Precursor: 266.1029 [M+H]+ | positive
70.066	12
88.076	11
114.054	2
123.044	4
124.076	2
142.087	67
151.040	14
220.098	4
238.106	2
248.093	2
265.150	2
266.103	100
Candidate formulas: C13H15NO5 (+2.3 ppm), C11H17F2NO2S (+3.1 ppm), C6H13ClFN9 (-3.9 ppm), C11H20FNOS2 (-5.3 ppm), C12H16N3O2P (-9.0 ppm); 16 CHNOPSFCl formulas within 10 ppm
Candidate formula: C13H15NO5
What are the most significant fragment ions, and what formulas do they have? 220.098 C12H14NO3+; 151.040 C8H7O3+; 142.087 C7H12NO2+; 123.044 C7H7O2+; 88.076 C4H10NO+; 70.066 C4H8N+
Putative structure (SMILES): O=C(C1COc2ccc(O)cc2O1)N1CCC(O)C1
Instrument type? Bruker timsTOF Pro 2
Energy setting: 20 eV
CCS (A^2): 157.7
